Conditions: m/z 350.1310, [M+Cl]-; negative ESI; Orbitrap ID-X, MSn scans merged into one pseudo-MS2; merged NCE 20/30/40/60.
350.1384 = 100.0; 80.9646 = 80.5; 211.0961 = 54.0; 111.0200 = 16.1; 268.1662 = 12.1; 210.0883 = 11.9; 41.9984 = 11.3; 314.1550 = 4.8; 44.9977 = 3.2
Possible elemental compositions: C14H25N3O3S (-0.2 ppm), C13H27ClFNO4 (+1.1 ppm), C8H26N7O2PS (+3.1 ppm); 16 CHNOPSFCl formulas within 5 ppm
What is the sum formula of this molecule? C14H25N3O3S
Fragmentation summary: 314.1550 C14H24N3O3S-, 268.1662 C13H22N3O3-, 211.0961 C9H13N3O3-, 210.0883 C9H12N3O3-, 41.9984 CNO-
Mass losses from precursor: ClH (hydrogen chloride) to 314.1550
What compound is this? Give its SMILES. CC(=O)NCCCNC(=O)C1CSCN1C(=O)C(C)(C)C
